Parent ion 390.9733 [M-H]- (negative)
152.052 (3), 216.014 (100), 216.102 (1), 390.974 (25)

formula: C14H11Cl2FN2O4S
smiles: CC(=O)Nc1cc(S(=O)(=O)Nc2cc(Cl)c(Cl)cc2O)ccc1F
name: N-{5-[(4,5-dichloro-2-hydroxyphenyl)sulfamoyl]-2-fluorophenyl}acetamide
instrument: Bruker timsTOF Pro 2
collision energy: 20 eV
ccs: 176.5
